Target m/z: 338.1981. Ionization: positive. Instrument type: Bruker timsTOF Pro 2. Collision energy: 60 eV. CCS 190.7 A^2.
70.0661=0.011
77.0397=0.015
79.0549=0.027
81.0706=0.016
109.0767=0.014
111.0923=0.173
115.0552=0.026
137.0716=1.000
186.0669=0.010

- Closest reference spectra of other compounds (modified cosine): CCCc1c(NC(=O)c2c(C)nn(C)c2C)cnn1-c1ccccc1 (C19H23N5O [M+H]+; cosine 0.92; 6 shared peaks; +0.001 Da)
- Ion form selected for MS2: [M+H]+
- Neutral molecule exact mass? 337.1903
- Candidate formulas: C19H23N5O (+1.7 ppm), C14H23F4N5 (+5.5 ppm), C14H29FN3O3P (-6.6 ppm), C16H27N5OS (-8.3 ppm); 23 CHNOPSFCl formulas within 10 ppm
- Formula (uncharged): C19H23N5O
- Annotation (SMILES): Cc1nn(C)c(C)c1C(=O)Nc1cc(-c2ccccc2)nn1C(C)C
